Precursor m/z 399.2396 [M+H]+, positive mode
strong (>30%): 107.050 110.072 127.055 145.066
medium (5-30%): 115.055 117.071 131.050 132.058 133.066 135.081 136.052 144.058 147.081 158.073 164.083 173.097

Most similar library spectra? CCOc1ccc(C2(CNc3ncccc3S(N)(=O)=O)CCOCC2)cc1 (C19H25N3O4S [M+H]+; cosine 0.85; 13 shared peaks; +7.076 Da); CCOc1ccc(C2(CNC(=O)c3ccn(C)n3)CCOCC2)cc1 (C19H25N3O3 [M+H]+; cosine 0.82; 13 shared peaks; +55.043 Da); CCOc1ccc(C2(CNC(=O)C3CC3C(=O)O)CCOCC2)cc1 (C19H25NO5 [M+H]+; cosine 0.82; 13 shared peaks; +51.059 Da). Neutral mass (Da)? 398.2318. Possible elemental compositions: C22H30N4O3 (+1.3 ppm), C18H38O7S (-3.8 ppm), C14H35ClN8OS (-5.0 ppm); 59 CHNOPSFCl formulas within 10 ppm. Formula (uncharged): C22H30N4O3. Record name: 3-({[4-(4-ethoxyphenyl)oxan-4-yl]methyl}amino)-1-(1-methyl-1H-pyrazol-4-yl)pyrrolidin-2-one. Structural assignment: CCOc1ccc(C2(CNC3CCN(c4cnn(C)c4)C3=O)CCOCC2)cc1. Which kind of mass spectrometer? Bruker timsTOF Pro 2. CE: 60 eV. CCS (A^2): 206.6.
